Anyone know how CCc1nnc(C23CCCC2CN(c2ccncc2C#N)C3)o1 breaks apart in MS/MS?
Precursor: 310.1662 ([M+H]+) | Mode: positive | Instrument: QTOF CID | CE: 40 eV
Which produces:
large (>30%):
120.056 [C6H6N3+], 132.056 [C7H6N3+], 212.119 [C13H14N3+], 255.125 [C14H15N4O+], 310.167 [C17H20N5O+]
medium (5-30%):
77.039, 91.055 [C7H7+], 93.070 [C7H9+], 146.036, 179.118 [C10H15N2O+], 213.078, 239.130 [C14H15N4+]
